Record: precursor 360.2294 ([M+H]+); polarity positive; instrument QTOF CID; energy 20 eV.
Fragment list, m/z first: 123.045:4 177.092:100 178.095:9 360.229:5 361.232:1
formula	C20H29N3O3
smiles	CC(C)N1C(=O)NC2CN(Cc3ccc4c(c3)OCCCCO4)CCC21
